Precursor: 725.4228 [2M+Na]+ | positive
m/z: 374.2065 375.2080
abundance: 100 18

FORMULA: C18H29N3O4
INSTRUMENT: Bruker timsTOF Pro 2
COLLISION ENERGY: 20 eV
CCS: 272.3
